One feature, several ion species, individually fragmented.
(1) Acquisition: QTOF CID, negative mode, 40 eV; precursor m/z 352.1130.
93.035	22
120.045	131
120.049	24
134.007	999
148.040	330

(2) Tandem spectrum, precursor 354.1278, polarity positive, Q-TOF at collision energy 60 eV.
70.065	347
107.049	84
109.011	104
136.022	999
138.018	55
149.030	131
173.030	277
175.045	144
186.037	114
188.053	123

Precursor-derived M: 353.1203 from 352.1130 as [M-H]-, 353.1205 from 354.1278 as [M+H]+.
FORMULA	C19H19N3O2S
FRAGMENTS	from the [M+H]+ precursor, 175.045 C10H9NS+, 173.030 C10H7NS+, 149.030 C8H7NS+, 136.022 C7H6NS+, 70.065 C4H8N+
SMILES	O=C(NCc1cccc(O)c1)N1CCCC1c1nc2ccccc2s1
